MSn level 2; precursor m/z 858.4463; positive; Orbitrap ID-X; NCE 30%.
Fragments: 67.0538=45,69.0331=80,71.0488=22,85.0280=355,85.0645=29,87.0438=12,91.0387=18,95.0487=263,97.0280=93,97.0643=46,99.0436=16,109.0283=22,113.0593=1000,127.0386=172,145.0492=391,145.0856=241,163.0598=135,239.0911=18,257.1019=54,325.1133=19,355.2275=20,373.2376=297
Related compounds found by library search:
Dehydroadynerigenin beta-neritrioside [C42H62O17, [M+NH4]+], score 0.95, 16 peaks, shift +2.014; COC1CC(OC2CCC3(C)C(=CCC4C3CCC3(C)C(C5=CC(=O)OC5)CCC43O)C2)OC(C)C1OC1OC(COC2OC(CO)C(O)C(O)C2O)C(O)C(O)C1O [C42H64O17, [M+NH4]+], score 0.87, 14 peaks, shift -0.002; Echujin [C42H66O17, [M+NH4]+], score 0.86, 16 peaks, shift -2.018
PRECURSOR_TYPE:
[M+NH4]+
Formula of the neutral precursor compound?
C42H64O17
Total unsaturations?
11
Q: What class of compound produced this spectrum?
Carbohydrates and carbohydrate conjugates
NP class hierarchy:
Terpenoids / Steroids / Cardenolides
Contained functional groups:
lactone; ketone; alcohol; methoxy; glycoside
Elucidated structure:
COC1CC(OC2CCC3(C)C(CCC45CCC(C6=CC(=O)OC6)C(C)(CCC43)C5=O)C2)OC(C)C1OC1OC(COC2OC(CO)C(O)C(O)C2O)C(O)C(O)C1O
Occurs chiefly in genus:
Nerium
